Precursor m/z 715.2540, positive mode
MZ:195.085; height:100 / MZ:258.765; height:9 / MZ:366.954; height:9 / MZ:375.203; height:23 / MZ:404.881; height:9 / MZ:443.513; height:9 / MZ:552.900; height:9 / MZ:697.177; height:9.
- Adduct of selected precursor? [2M+H]+
- Assigned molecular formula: C20H15N5O2
- Instrument: Bruker timsTOF Pro 2
- Which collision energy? 20 eV
- CCS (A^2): 251.7
